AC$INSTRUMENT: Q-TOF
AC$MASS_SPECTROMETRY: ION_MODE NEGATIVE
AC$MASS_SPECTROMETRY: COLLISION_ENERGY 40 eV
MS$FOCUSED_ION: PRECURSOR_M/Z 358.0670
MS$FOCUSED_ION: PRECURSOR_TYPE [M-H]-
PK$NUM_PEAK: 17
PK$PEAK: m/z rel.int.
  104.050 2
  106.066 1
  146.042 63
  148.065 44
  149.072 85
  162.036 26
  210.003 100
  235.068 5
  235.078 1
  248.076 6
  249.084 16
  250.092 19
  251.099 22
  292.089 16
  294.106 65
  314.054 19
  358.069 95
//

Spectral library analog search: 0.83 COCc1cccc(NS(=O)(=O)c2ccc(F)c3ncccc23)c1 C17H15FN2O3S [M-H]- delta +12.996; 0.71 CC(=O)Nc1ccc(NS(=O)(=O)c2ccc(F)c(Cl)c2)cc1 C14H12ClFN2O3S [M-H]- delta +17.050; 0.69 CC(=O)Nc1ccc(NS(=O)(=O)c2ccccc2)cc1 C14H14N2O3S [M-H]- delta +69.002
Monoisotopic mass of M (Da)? 359.0740
What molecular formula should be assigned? C17H14FN3O3S
Major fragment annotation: 314.054 C16H11FN2O2S-; 210.003 C9H5FNO2S-; 149.072 C8H9N2O-; 146.042 C9H5FN-
Give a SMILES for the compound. NC(=O)Cc1ccc(NS(=O)(=O)c2ccc(F)c3ncccc23)cc1
Name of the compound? 2-[4-(8-fluoroquinoline-5-sulfonamido)phenyl]acetamide
